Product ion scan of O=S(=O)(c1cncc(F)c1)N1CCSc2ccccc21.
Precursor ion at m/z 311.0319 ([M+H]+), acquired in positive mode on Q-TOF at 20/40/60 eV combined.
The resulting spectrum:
{70.022,5|90.047,5|97.033,100|106.065,5|109.011,18|114.036,10|116.050,4|117.058,72|136.022,19|149.029,3|150.038,76|151.045,65|152.042,12|162.003,82|164.000,5|311.032,38}
CCS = 161.5
